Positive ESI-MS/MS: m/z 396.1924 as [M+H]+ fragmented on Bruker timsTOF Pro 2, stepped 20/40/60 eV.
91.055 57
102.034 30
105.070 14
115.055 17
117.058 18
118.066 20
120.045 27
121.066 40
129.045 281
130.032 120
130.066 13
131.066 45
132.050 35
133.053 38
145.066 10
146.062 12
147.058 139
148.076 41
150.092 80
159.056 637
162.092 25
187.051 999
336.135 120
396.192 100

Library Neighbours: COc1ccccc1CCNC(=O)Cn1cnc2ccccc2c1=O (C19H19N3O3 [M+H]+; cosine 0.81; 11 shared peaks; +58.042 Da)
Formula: C22H25N3O4
Rdbe: 12
Smiles: COc1ccccc1C(CNC(=O)Cn1cnc2ccccc2c1=O)OC(C)C
Name: N-[2-(2-methoxyphenyl)-2-(propan-2-yloxy)ethyl]-2-(4-oxo-3,4-dihydroquinazolin-3-yl)acetamide
